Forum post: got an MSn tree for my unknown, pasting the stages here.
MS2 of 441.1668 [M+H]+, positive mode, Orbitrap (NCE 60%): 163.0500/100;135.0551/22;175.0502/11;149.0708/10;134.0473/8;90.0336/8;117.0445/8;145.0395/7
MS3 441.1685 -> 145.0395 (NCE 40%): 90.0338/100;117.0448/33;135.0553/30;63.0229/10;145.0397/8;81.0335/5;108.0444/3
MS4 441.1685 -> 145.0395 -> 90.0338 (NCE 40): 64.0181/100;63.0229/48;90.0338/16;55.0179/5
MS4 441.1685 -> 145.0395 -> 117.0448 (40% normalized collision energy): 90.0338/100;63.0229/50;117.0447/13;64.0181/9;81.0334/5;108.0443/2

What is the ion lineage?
C24H21N6O3+ -(C16H16N4O2)-> C8H5N2O+ -(C2HNO)-> C6H4N+
C24H21N6O3+ -(C16H16N4O2)-> C8H5N2O+ -(CO)-> C7H5N2+
State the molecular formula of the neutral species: C24H20N6O3. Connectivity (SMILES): COc1ccn2c(C(=O)Nc3ccc(NC(=O)c4cc5ccccn5n4)cc3C)cnc2c1.
